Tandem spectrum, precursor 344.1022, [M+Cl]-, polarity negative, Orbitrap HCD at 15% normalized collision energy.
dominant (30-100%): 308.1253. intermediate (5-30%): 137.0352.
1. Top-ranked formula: C14H19N3O5
2. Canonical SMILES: O=C(CCN1CC(O)CC1CO)Nc1ccccc1[N+](=O)[O-]
